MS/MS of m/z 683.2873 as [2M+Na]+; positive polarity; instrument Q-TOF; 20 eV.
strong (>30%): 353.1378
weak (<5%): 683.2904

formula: C20H18N4O
fragments: 353.1378 C20H18N4NaO+
rdbe: 14
